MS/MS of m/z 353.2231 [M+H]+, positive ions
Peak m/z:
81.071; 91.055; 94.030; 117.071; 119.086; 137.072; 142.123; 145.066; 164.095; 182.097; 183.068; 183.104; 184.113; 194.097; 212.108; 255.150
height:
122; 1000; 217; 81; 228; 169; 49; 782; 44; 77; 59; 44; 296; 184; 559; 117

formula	C22H28N2O2
precursor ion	C22H29N2O2+
fragments	212.108 C14H14NO+; 184.113 C13H14N+; 119.086 C9H11+; 94.030 C5H4NO+; 91.055 C7H7+
groups	amide, benzene ring, morpholine
smiles	CC(Cc1ccccc1)n1cccc1C(=O)N1CCOCC12CCCC2
instrument	Bruker timsTOF Pro 2
collision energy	40 eV
ccs	179.7
